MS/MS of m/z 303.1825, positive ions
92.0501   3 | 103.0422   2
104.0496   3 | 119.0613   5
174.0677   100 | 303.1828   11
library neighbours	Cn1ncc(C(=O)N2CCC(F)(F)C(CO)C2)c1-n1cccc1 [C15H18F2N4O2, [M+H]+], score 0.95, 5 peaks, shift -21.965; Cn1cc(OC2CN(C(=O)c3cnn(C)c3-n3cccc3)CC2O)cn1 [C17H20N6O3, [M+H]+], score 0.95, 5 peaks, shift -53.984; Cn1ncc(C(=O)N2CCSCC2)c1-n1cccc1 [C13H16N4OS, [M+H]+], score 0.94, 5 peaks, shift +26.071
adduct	[M+H]+
formula	C16H22N4O2
precursor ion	C16H23N4O2+
smiles	COCC1CCCN(C(=O)c2cnn(C)c2-n2cccc2)C1
instrument	Bruker timsTOF Pro 2
collision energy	stepped 20/40/60 eV
ccs	167.5
